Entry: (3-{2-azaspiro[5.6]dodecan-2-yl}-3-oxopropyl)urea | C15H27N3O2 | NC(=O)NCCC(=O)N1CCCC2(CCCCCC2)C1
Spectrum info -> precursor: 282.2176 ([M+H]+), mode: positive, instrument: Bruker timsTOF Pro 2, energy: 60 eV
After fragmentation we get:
mass|rel. int.|Annotation
95.086|999|C7H11+
109.102|592|C8H13+
81.070|449|C6H9+
168.176|395|C11H22N+
222.186|183|C14H24NO+
79.055|150|C6H7+
194.156|96|C12H20NO+
83.086|96|C6H11+
93.070|94|C7H9+
67.055|83|C5H7+
96.082|74|C6H10N+
77.039|73|C6H5+
97.102|71|C7H13+
107.086|66|C8H11+
166.159|63|C11H20N+
177.128|53|C12H17O+
91.055|52|C7H7+
152.106|42|C9H14NO+
100.077|41|C5H10NO+
210.186|40|C13H24NO+
CCS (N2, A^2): 170.3
